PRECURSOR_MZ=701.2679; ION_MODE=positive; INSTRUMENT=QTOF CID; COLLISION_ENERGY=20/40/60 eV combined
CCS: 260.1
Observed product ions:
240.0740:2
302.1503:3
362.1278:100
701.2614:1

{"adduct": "[2M+Na]+", "formula": "C19H18FN3O2", "fragments": "362.1278 C19H18FN3NaO2+", "smiles": "CCN(C(=O)c1n[nH]c2ccccc2c1=O)C(C)c1ccc(F)cc1", "name": "N-ethyl-N-[1-(4-fluorophenyl)ethyl]-4-oxo-1,4-dihydrocinnoline-3-carboxamide"}
